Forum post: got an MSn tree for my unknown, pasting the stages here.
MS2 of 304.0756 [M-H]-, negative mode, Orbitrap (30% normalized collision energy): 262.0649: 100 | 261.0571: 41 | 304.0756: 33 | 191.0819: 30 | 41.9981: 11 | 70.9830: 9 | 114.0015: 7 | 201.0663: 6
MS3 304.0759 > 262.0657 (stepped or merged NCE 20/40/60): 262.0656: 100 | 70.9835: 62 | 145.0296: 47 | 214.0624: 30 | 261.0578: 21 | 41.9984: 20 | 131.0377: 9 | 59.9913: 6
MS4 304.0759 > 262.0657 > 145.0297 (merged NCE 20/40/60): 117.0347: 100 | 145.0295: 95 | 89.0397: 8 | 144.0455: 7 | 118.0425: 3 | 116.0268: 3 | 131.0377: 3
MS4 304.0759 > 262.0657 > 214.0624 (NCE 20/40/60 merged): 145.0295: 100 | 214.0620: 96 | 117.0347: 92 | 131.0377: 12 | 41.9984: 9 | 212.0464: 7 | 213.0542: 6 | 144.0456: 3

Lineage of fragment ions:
C14H14N3O3S- -(C2H2O)-> C12H12N3O2S- -(CH4S)-> C11H8N3O2-
Question: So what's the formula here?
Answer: C14H15N3O3S
Question: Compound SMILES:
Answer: COc1ccc(Cc2n[nH]c(SCC(C)=O)nc2=O)cc1
